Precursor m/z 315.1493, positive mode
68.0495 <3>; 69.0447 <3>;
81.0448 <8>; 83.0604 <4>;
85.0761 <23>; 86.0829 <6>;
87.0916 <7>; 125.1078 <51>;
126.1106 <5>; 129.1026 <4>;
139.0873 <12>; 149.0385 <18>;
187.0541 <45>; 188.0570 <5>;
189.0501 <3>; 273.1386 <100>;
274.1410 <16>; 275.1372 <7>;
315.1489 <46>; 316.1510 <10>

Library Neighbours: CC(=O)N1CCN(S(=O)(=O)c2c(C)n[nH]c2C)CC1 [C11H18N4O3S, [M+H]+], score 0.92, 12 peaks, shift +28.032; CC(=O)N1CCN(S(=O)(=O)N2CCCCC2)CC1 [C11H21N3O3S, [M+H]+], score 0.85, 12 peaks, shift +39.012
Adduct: [M+H]+
Formula: C13H22N4O3S
Neutral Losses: C2H2O (ketene) to 273.1386
Smiles: CC(=O)N1CCN(S(=O)(=O)c2cn[nH]c2C(C)(C)C)CC1
Name: 1-{4-[(5-tert-butyl-1H-pyrazol-4-yl)sulfonyl]piperazin-1-yl}ethan-1-one
Instrument: Bruker timsTOF Pro 2
Collision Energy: 20/40/60 eV combined
Ccs: 171.9
